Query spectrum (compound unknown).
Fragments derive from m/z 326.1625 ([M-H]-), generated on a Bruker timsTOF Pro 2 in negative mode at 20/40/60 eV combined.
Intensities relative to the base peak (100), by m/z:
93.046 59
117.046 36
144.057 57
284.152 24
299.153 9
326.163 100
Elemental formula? C17H21N5O2
Structure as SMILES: n1cc(C(=O)NC2CCN(C(C)=O)C(C)C2)cn1-c1ccncc1
Structure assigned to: N-(1-acetyl-2-methylpiperidin-4-yl)-1-(pyridin-4-yl)-1H-pyrazole-4-carboxamide
